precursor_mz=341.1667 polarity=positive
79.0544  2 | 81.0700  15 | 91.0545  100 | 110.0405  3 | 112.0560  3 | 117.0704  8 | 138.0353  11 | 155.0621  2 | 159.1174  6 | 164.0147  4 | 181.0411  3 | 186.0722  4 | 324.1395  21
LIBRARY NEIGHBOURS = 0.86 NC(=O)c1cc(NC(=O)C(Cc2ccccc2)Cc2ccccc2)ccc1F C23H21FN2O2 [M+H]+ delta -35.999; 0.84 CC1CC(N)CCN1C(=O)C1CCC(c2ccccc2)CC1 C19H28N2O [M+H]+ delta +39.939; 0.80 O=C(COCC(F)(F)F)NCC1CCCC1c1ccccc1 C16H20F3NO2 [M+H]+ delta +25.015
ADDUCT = [M+H]+
NEUTRAL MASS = 340.1587
FORMULA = C20H21FN2O2
PRECURSOR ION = C20H22FN2O2+
DIAGNOSTIC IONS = 91.0545 = benzyl/tropylium
SMILES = NC(=O)c1cc(NC(=O)C2CCCC2Cc2ccccc2)ccc1F
INSTRUMENT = Bruker timsTOF Pro 2
COLLISION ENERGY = 40 eV
CCS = 179.6
